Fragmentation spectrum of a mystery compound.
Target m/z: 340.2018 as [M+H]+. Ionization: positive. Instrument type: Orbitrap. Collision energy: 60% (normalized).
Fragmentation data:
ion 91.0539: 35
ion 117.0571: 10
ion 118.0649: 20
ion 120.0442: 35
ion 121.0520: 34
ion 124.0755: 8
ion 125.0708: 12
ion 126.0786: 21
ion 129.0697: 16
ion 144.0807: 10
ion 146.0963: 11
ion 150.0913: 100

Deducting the [M+H]+ adduct from the precursor gives 340.2018 - 1.0073 = 339.1945 Da.
13 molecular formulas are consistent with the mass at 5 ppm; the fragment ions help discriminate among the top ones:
C20H25N3O2 -0.5 ppm, 100%
C15H26ClN7 +2.1 ppm, 64%
C13H25N9S -2.5 ppm, 32%
C17H26FN3O3 -3.8 ppm, 100%
C13H22FN9O +4.1 ppm, 100%
Rather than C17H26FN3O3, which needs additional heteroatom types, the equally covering C20H25N3O2 is selected (-0.5 ppm, RDBE 10).
Peak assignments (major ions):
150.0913 C9H12NO+, loss of C11H14N2O
126.0786 C6H10N2O+, loss of C14H16NO
121.0520 C7H7NO+, loss of C13H19N2O
120.0442 C7H6NO+, loss of C13H20N2O
91.0539 C7H7+, loss of C13H19N3O2; benzyl/tropylium
Cleavage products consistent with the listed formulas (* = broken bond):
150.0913 *C(C)Nc1ccccc1OC
126.0786 *C(CC)=NNC(=O)C(*)C
121.0520 *Nc1ccccc1OC
120.0442 *Nc1ccccc1OC
Solution: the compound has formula C20H25N3O2 and SMILES O=C(NN=C(CC)Cc1ccccc1)C(C)Nc1ccccc1OC.
